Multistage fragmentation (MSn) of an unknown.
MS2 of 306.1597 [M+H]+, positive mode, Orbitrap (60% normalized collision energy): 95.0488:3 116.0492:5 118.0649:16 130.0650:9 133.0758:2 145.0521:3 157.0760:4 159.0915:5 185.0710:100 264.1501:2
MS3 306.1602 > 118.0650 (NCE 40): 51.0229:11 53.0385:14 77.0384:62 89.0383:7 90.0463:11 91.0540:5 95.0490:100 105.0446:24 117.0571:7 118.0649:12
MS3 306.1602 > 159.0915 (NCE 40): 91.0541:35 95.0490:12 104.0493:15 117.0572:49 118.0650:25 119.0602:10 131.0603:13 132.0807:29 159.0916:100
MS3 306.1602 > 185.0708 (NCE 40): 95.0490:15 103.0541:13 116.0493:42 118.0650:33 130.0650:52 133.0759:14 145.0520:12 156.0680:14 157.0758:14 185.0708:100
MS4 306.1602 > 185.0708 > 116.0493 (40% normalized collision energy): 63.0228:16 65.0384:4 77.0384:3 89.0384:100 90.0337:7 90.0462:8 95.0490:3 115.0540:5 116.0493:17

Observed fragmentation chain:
C19H20N3O+ -(C11H12N2O)-> C8H8N+
C19H20N3O+ -(C9H9NO)-> C10H11N2+
C19H20N3O+ -(C8H11N)-> C11H9N2O+ -(C3H3NO)-> C8H6N+
{"formula": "C19H19N3O", "smiles": "n1(-c2ccccc2)ncc(C(=O)Nc2ccccc2CC)c1C"}
